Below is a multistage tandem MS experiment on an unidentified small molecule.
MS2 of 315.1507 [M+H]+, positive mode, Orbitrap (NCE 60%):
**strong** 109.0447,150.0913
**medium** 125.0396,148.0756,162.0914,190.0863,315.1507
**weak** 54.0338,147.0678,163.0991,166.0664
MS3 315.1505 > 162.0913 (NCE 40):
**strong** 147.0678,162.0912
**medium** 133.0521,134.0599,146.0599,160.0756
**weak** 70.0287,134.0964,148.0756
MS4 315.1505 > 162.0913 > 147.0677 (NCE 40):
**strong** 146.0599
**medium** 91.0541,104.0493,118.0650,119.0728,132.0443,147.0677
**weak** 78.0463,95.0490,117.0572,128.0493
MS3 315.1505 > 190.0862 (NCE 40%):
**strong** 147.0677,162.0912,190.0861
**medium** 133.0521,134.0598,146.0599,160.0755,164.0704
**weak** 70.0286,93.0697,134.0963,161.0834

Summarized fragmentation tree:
C18H20FN2O2+ -(C8H8FNO)-> C10H12NO+ -(CH3)-> C9H9NO+
C18H20FN2O2+ -(C7H8FN)-> C11H12NO2+
Formula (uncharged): C18H19FN2O2. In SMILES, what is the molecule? O=C(COc1ccnc2c1CCCC2)NCc1ccccc1F.
